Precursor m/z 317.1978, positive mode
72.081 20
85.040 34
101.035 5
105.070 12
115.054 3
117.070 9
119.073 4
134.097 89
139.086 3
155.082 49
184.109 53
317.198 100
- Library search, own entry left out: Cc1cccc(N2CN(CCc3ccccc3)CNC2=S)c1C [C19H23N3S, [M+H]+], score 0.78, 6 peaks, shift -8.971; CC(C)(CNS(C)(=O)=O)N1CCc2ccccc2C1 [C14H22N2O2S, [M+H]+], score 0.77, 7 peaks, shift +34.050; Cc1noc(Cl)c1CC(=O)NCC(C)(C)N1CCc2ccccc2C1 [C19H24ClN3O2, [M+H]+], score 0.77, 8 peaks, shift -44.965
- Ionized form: [M+H]+
- Composition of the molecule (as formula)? C17H24N4O2
- Ion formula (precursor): C17H25N4O2+
- Assigned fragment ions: 184.109 C8H14N3O2+, 155.082 C7H11N2O2+, 134.097 C9H12N+
- How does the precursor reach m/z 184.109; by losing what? C9H11N
- Ring/double-bond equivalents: 8
- Does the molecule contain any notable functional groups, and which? amide; tertiary amine; urea; benzene ring
- Candidate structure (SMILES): CC(C)(CNC(=O)C1CNC(=O)N1)N1CCc2ccccc2C1
- Which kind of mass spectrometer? Bruker timsTOF Pro 2
- Energy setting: stepped 20/40/60 eV
- Collision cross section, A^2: 178.3
